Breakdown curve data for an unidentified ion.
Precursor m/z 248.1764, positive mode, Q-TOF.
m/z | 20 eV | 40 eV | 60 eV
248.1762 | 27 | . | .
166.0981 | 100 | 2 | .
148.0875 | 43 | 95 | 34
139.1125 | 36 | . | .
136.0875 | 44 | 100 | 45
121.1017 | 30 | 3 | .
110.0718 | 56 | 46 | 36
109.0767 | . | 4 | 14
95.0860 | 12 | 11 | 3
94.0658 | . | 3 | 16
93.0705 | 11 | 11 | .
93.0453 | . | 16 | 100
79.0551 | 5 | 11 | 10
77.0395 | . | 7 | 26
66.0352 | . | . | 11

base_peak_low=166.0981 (C8H12N3O+); base_peak_high=93.0453 (C5H5N2+)
adduct: [M+H]+
fragments: 166.0981 C8H12N3O+, 148.0875 C8H10N3+, 139.1125 C9H15O+, 136.0875 C7H10N3+, 121.1017 C9H13+, 110.0718 C5H8N3+, 95.0860 C7H11+, 94.0658 C6H8N+
formula: C14H21N3O
smiles: Cc1ccnc(NC2CCOC3(CCCC3)C2)n1
